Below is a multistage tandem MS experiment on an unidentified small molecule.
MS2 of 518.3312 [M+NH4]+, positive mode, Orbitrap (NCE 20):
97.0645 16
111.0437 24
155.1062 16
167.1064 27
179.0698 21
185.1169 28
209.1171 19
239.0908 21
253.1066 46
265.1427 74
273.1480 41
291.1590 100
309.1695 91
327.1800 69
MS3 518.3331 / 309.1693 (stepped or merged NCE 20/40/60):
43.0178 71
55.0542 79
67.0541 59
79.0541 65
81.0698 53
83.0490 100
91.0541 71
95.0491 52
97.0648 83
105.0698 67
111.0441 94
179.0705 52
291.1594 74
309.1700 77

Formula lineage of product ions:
C26H48NO9+, minus C9H23NO4 gives C17H25O5+
formula: C26H44O9
smiles: CC(=CC(=O)OCCCCCCCCC(=O)O)CC1OCC(CC2OC2C(C)C(C)O)C(O)C1O
name: Mupirocin
reported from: Pseudomonas fluorescens
